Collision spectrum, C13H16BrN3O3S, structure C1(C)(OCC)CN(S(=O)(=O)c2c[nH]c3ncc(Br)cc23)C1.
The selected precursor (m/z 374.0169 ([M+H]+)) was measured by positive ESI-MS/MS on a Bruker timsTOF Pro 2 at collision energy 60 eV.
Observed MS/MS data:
<mass_to_charge>117.0453 118.0523 168.9523 195.9634 210.9502 212.9673</mass_to_charge>
<y>13 13 4 100 6 4</y>
<ion>"C7H5N2+" "C7H6N2+" "" "C7H5BrN2+" "" ""</ion>
